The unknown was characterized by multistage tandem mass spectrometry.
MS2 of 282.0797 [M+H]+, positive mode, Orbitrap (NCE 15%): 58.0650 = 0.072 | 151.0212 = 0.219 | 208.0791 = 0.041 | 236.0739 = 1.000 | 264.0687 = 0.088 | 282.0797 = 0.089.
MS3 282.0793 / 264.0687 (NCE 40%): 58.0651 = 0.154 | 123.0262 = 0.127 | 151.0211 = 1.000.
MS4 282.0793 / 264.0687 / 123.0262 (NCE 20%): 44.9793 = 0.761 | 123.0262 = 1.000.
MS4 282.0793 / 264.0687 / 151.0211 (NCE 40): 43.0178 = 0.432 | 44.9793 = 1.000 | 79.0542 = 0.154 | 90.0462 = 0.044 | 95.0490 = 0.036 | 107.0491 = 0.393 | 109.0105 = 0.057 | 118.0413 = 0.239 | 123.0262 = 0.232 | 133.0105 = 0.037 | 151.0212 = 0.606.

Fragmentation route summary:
C13H16NO4S+, minus H2O gives C13H14NO3S+, minus C6H7NO3 gives C7H7S+
C13H16NO4S+, minus H2O gives C13H14NO3S+, minus C5H7NO2 gives C8H7OS+
FORMULA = C13H15NO4S
SMILES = C1Sc2ccccc2OC1C(=O)NC(C)(C)C(=O)O
